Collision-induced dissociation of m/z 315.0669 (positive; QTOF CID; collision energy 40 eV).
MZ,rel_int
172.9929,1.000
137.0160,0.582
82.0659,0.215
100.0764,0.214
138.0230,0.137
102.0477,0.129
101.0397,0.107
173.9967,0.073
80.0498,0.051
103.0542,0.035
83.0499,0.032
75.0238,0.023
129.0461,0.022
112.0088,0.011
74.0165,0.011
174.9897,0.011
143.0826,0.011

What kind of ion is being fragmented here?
[M+H]+
Which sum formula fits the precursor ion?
C14H17Cl2N2O2+
Main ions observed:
172.9929 C8H7Cl2+; 137.0160 C8H6Cl+; 82.0659 C5H8N+
Label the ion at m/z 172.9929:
C8H7Cl2+
What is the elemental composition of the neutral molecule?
C14H16Cl2N2O2
Key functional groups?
alcohol, urea, benzene ring, aryl chloride, alkyne
Compound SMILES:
C#CCC(CO)NC(=O)NC(C)c1cc(Cl)ccc1Cl
